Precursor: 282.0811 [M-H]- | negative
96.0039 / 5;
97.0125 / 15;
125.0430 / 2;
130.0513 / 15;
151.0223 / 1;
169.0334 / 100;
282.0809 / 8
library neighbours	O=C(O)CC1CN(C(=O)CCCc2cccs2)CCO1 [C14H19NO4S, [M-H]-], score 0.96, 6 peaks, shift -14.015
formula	C13H17NO4S
smiles	O=C(O)C1COCCN1C(=O)CCCc1cccs1
name	4-[4-(thiophen-2-yl)butanoyl]morpholine-3-carboxylic acid
instrument	Bruker timsTOF Pro 2
collision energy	stepped 20/40/60 eV
